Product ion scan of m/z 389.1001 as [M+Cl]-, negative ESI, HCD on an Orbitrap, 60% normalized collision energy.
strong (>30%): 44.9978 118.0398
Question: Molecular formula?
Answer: C16H17F3N4O2
Question: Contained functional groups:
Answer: alcohol; urea; benzene ring; imidazole; trifluoromethyl
Question: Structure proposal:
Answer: O=C(NCc1nccn1CC(F)(F)F)NC1c2ccccc2CC1O
